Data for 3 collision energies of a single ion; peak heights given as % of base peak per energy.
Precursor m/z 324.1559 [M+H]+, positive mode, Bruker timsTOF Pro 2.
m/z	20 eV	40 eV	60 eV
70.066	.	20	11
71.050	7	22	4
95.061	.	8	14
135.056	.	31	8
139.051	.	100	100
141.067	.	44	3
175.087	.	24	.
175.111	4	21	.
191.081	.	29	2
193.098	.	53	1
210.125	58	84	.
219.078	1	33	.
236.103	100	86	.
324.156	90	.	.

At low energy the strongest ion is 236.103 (C11H14N3O3+), but at high energy 139.051 (C6H7N2O2+) outgrows it.
fragments: 236.103 C11H14N3O3+, 219.078 C11H11N2O3+, 210.125 C10H16N3O2+, 193.098 C10H13N2O2+, 191.081 C10H11N2O2+, 175.087 C10H11N2O+, 141.067 C6H9N2O2+, 139.051 C6H7N2O2+
formula: C15H21N3O5
smiles: OC(=O)c1cc(C2CCCN(C(=O)OC3CCOC3)C2)nn1C
